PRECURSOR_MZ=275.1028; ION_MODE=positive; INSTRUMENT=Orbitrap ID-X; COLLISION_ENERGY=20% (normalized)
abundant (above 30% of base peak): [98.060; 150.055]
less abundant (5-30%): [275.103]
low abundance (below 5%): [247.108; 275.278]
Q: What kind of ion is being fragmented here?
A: [M+H]+
Q: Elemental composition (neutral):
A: C14H14N2O4
Q: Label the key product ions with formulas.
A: 247.108 C13H15N2O3+; 150.055 C8H8NO2+; 98.060 C5H8NO+
Q: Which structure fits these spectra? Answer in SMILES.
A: CN1C(=O)CCC(N2Cc3ccc(O)cc3C2=O)C1=O
